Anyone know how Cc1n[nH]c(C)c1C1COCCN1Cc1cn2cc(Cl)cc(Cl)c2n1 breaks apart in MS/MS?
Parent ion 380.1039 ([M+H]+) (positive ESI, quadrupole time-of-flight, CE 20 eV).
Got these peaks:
123.0923:34[C7H11N2+] 181.1214:261 198.9828:250[C8H5Cl2N2+] 242.0258:153[C10H10Cl2N3+] 284.0360:999[C12H12Cl2N3O+] 337.0629:63[C15H15Cl2N4O+] 380.1049:925[C17H20Cl2N5O+]
Ion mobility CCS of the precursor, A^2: 186.9
